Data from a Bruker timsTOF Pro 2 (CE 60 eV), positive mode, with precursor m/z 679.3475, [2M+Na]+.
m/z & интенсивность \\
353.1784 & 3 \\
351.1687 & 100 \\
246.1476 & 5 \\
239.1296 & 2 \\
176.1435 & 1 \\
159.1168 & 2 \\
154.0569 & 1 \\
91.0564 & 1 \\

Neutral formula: C19H24N2O3
Precursor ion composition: C38H48N4NaO6+
Write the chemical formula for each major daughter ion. 351.1687 C19H24N2NaO3+
What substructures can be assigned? amide; benzene ring; pyrrolidine
Name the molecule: 1-(4,4-dimethyl-2-phenylpyrrolidin-1-yl)-2-[(5-methyl-1,2-oxazol-3-yl)methoxy]ethan-1-one
Structure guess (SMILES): Cc1cc(COCC(=O)N2CC(C)(C)CC2c2ccccc2)no1
